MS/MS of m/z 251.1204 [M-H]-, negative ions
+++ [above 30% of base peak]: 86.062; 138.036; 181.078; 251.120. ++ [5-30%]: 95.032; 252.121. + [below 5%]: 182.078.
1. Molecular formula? C13H17FN2O2
2. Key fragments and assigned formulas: 181.078 C9H10FN2O-; 138.036 C7H5FNO-; 95.032 C6H4F-; 86.062 C4H8NO-
3. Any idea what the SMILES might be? CC(C)C(=O)NCCNC(=O)c1ccc(F)cc1
4. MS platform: Bruker timsTOF Pro 2
5. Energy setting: 20/40/60 eV combined
6. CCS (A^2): 159.6
